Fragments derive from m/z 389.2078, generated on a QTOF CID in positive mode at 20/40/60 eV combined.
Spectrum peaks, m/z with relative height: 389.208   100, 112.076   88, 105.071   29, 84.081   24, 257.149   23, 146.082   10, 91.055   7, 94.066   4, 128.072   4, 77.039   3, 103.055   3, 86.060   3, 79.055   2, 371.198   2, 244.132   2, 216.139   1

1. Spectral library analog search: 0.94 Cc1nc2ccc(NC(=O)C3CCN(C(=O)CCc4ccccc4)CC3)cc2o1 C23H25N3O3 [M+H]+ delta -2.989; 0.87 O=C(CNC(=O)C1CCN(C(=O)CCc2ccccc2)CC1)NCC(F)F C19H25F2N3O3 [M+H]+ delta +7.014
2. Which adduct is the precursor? [M+H]+
3. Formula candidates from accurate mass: C21H28N2O5 (+1.8 ppm), C12H33N6O4PS (-4.2 ppm), C14H33N2O8P (+7.9 ppm); 79 CHNOPSFCl formulas within 10 ppm
4. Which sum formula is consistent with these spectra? C21H28N2O5
5. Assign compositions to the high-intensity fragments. 257.149 C12H21N2O4+; 146.082 C6H12NO3+; 128.072 C6H10NO2+; 112.076 C6H10NO+; 105.071 C8H9+; 94.066 C6H8N+; 91.055 C7H7+; 84.081 C5H10N+
6. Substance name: 2-{4-[1-(3-phenylpropanoyl)piperidine-4-carbonyl]morpholin-2-yl}acetic acid
7. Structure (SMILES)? N1(C(=O)CCc2ccccc2)CCC(C(=O)N2CCOC(CC(=O)O)C2)CC1
